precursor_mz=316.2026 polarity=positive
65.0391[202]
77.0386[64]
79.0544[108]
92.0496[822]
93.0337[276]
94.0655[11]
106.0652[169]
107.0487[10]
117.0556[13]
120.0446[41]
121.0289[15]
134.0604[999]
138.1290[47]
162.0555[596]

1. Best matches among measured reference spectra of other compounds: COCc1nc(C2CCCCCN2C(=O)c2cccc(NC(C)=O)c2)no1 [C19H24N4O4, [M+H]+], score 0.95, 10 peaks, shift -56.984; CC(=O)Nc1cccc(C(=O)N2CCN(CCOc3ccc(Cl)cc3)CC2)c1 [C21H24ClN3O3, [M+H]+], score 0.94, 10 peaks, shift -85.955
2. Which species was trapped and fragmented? [M+H]+
3. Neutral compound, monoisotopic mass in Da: 315.1947
4. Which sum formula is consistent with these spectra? C18H25N3O2
5. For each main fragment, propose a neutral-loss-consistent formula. 162.0555 C9H8NO2+, 134.0604 C8H8NO+, 92.0496 C6H6N+
6. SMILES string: CC(=O)Nc1cccc(C(=O)N2CCC3(CCNCC3)CC2)c1
7. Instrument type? Bruker timsTOF Pro 2
8. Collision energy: 60 eV
9. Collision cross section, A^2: 176.1
